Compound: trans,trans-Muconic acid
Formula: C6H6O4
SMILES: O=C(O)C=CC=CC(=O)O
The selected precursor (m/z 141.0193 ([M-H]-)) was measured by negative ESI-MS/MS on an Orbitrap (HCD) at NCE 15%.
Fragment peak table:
mz 44.998 intensity 3
mz 69.034 intensity 3
mz 85.029 intensity 8
mz 97.029 intensity 100
mz 141.019 intensity 13
